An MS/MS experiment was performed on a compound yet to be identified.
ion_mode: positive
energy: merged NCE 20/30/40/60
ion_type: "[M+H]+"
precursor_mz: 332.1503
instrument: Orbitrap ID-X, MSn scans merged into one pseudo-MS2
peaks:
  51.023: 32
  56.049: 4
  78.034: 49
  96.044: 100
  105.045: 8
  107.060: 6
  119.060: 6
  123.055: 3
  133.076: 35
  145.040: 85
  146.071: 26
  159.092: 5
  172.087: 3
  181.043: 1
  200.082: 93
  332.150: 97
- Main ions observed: 200.082 C11H10N3O+, 145.040 C8H5N2O+, 133.076 C8H9N2+
- Suggest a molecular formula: C19H17N5O
- Which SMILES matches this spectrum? Cc1nc2ccccc2n1C1CN(c2cc(=O)n3ccccc3n2)C1
